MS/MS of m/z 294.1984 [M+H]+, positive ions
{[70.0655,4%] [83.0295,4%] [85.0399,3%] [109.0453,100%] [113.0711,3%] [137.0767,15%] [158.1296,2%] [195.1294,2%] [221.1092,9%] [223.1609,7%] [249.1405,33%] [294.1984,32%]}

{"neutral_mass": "293.1903", "formula": "C16H24FN3O", "neutral_losses": "C2H7N (dimethylamine or ethylamine) to 249.1405", "smiles": "CCNC(=O)N1CCC(NCC(C)c2ccc(F)cc2)C1", "instrument": "Bruker timsTOF Pro 2", "collision_energy": "stepped 20/40/60 eV", "ccs": "170.2"}
